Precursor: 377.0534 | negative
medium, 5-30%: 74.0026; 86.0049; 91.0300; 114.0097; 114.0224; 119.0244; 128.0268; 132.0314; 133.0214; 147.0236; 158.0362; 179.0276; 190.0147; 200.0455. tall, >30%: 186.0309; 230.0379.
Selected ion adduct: [M-H]-
Exact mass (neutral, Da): 378.0610
Possible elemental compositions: C19H14N4OS2 (-0.6 ppm), C13H13F3N4O4S (-0.8 ppm), C11H24ClN2O4PS2 (+0.8 ppm), C12H16Cl2N6O4 (-0.9 ppm), C17H15ClN2O6 (-3.1 ppm); 185 CHNOPSFCl formulas within 10 ppm
Elemental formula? C13H13F3N4O4S
Exercise: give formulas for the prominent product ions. 186.0309 C9H4N3O2-; 158.0362 C8H4N3O-; 119.0244 C6H3N2O-
Molecular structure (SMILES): CN1CCC(c2nc(-c3ccnc(OCC(F)(F)F)c3)no2)S1(=O)=O
MS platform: Bruker timsTOF Pro 2
Energy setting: 60 eV
CCS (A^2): 186.5
